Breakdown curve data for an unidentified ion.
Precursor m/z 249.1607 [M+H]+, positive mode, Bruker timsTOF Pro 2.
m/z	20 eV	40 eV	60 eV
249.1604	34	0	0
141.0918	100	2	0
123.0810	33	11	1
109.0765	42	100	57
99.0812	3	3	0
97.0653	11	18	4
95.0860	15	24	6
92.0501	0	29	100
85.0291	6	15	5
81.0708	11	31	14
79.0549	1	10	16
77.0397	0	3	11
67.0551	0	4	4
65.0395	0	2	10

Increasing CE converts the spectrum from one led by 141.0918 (C8H13O2+) to one led by 92.0501 (C6H6N+).
FRAGMENTS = 141.0918 C8H13O2+; 123.0810 C8H11O+; 109.0765 C6H9N2+; 97.0653 C6H9O+; 95.0860 C7H11+; 92.0501 C6H6N+; 85.0291 C4H5O2+; 81.0708 C6H9+
FORMULA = C14H20N2O2
SMILES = Cc1ccc(NC(=O)CCC2CCCCO2)nc1
